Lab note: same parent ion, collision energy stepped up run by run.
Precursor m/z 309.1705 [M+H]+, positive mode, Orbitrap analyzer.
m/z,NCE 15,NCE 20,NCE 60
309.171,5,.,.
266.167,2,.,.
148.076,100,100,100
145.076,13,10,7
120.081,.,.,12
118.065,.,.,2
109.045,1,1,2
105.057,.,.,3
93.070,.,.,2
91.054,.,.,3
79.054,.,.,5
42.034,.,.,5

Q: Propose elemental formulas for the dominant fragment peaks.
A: 148.076 C9H10NO+, 145.076 C9H9N2+, 120.081 C8H10N+
Q: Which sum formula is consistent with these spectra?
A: C18H20N4O
Q: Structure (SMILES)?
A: CN(C)c1ccc(C(=O)NCc2nn(C)c3ccccc23)cc1
Q: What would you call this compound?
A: 4-(DIMETHYLAMINO)-N-[(1-METHYL-1H-INDAZOL-3-YL)METHYL]BENZAMIDE
